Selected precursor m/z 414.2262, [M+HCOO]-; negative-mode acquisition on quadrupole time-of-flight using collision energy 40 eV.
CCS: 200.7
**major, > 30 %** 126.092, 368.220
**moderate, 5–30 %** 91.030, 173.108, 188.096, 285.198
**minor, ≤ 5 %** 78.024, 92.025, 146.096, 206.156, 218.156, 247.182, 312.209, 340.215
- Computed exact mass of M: 369.2277
- Can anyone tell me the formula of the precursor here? C20H28N7O3-
- Assigned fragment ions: 368.220 C19H26N7O-; 188.096 C9H10N5-; 173.108 C11H13N2-; 146.096 C10H12N-; 126.092 C7H12NO-
- formula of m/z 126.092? C7H12NO-
- Which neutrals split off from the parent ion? CH2O2 (formic acid from the adduct) to 368.220
- Molecular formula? C19H27N7O
- Number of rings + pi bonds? 10
- Please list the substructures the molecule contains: amide, pyrrolidine
- SMILES: CC1(C(=O)NCC23CCCC2CN(c2ccc4nnnn4n2)C3)CCCC1
